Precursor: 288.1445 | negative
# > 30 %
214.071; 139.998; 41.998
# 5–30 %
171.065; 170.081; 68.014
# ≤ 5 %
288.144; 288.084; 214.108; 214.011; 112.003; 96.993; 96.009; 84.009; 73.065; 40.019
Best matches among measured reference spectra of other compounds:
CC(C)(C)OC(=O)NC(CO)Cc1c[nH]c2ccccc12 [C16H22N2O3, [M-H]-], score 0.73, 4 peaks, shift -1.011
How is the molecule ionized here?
[M-H]-
Enter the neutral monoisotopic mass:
289.1525
Formula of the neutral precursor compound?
C13H23NO6
Fragmentation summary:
214.071 C9H12NO5-; 170.081 C8H12NO3-; 139.998 C5H2NO4-; 68.014 C3H2NO-; 41.998 CNO-
Which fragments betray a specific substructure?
41.998 = cyanate
Is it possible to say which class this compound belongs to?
Organic acids and derivatives > Carboxylic acids and derivatives
Any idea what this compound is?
Boc-d-asp-otbu
Translate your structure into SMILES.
CC(C)(C)OC(=O)C(CC(=O)O)NC(=O)OC(C)(C)C
MS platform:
Orbitrap ID-X
Collision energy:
merged NCE 15/20/60
